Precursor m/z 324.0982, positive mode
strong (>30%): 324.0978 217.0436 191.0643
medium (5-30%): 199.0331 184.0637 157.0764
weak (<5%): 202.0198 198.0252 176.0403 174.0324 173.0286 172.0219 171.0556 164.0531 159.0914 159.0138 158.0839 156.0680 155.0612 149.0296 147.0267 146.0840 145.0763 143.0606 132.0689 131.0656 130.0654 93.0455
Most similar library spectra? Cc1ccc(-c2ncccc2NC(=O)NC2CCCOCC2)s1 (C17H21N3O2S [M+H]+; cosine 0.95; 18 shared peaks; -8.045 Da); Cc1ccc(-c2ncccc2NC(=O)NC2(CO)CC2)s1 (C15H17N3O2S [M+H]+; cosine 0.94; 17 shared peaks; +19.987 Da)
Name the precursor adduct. [M+H]+
Formula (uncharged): C15H15F2N3OS
Compound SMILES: Cc1cc(-c2ncccc2NC(=O)NC2CC(F)(F)C2)cs1
Instrument: Bruker timsTOF Pro 2
Which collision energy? stepped 20/40/60 eV
CCS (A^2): 175.9
